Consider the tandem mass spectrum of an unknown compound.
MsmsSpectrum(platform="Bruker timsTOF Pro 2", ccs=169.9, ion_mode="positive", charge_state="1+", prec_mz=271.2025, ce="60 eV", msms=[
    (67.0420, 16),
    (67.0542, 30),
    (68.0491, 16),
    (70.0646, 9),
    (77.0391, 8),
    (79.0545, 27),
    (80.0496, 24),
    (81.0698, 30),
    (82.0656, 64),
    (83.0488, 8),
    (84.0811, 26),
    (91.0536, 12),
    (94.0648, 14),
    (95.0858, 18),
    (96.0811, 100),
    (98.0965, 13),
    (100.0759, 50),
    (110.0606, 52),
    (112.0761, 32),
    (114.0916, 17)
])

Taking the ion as [M+H]+, the neutral mass is 271.2025 - 1.0073 = 270.1952 Da.
10 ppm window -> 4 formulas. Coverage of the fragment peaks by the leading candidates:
C14H26N2O3 +3.3 ppm, 96%
C12H23FN6 -5.9 ppm, 91%
C14H26F4 -6.8 ppm, 0%
C7H23FN8O2 +9.0 ppm, 0%
Best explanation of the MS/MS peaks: C14H26N2O3 (+3.3 ppm, RDBE 3).
Formulas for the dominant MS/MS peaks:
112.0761 C6H10NO+, loss of C8H17NO2
110.0606 C6H8NO+, loss of C8H19NO2
100.0759 C5H10NO+, loss of C9H17NO2
96.0811 C6H10N+, loss of C8H17NO3
84.0811 C5H10N+, loss of C9H17NO3; tetrahydropyridinium (piperidine type)
82.0656 C5H8N+, loss of C9H19NO3
81.0698 C6H9+, loss of C8H18N2O3
79.0545 C6H7+, loss of C8H20N2O3
67.0542 C5H7+, loss of C9H20N2O3
Give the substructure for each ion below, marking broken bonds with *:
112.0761 *CN1CCCC(*)(O)C1
110.0606 *CN1CCCC(*)(O)C1
100.0759 *N1CCCC(*)(O)C1
Solution: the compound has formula C14H26N2O3 and SMILES NC(=O)C1(O)CCCN(CCCC2CCOCC2)C1.
